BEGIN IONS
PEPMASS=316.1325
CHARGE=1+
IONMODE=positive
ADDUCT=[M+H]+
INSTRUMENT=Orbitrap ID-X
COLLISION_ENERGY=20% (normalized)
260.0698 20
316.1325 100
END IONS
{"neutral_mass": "315.1251", "formula": "C16H18ClN5", "groups": "benzene ring, pyrazole, pyrimidine, aryl chloride", "smiles": "CCC(C)Nc1ncnc2c1cnn2Cc1ccc(Cl)cc1"}
